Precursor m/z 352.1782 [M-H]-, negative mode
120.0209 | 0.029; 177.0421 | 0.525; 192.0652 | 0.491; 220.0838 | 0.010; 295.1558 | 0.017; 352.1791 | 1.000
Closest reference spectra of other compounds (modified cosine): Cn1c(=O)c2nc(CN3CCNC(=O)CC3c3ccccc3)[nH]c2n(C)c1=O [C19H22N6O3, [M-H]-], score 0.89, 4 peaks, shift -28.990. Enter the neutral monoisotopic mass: 353.1852. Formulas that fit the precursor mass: C19H23N5O2 (+0.9 ppm), C11H27N7O4S (+2.7 ppm), C16H29F2NO3S (+5.3 ppm), C16H27N5O2S (-8.7 ppm); 33 CHNOPSFCl formulas within 10 ppm. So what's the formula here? C19H23N5O2. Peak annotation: 192.0652 C8H8N4O2-; 177.0421 C7H5N4O2-. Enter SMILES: Cn1c(=O)c2nc(CN3CCCc4ccccc4CC3)[nH]c2n(C)c1=O. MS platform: Bruker timsTOF Pro 2. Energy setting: stepped 20/40/60 eV. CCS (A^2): 190.4.
